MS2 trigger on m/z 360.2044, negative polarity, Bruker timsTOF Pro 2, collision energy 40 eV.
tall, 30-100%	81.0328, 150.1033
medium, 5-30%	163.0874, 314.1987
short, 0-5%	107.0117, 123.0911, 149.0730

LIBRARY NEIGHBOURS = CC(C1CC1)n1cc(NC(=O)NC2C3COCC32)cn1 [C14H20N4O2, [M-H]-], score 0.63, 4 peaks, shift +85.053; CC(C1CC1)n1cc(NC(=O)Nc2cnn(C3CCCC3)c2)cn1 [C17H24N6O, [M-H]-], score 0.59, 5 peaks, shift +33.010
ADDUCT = [M+HCOO]-
CANDIDATE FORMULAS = C17H25N5O (+0.9 ppm), C14H26FN5O2 (-2.7 ppm), C16H29NO5 (+5.2 ppm); 11 CHNOPSFCl formulas within 10 ppm
FORMULA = C17H25N5O
PRECURSOR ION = C18H26N5O3-
NEUTRAL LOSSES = CH2O2 (formic acid from the adduct) to 314.1987
SMILES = CC(C1CC1)n1cc(NC(=O)NCC2CCC(C#N)CC2)cn1
NAME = 1-[(4-cyanocyclohexyl)methyl]-3-[1-(1-cyclopropylethyl)-1H-pyrazol-4-yl]urea
